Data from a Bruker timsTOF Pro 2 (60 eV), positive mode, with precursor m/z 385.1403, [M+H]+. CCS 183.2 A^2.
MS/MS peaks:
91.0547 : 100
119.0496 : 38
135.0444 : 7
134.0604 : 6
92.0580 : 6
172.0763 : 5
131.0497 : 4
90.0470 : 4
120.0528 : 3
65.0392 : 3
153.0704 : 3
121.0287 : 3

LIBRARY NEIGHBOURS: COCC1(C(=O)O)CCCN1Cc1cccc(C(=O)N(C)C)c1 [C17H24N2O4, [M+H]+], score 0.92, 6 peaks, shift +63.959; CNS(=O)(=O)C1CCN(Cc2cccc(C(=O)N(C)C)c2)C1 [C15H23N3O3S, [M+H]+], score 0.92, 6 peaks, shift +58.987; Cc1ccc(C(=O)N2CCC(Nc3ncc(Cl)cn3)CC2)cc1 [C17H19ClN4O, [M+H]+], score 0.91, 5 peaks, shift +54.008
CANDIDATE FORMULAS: C20H20N2O6 (+2.3 ppm), C18H17FN6O3 (-4.1 ppm), C20H21ClN4O2 (-5.9 ppm), C11H23ClFN8O2P (-6.2 ppm), C18H25ClF4S (+7.4 ppm); 129 CHNOPSFCl formulas within 10 ppm
FORMULA: C20H20N2O6
FRAGMENTS: 172.0763 C11H10NO+, 135.0444 C8H7O2+, 134.0604 C8H8NO+, 131.0497 C9H7O+, 119.0496 C8H7O+, 91.0547 C7H7+, 90.0470 C7H6+
DIAGNOSTIC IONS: 91.0547 = benzyl/tropylium
GROUPS: carboxylic acid, amide, benzene ring, morpholine
SMILES: NC(=O)c1ccccc1OCc1cccc(C(=O)N2CCOCC2C(=O)O)c1
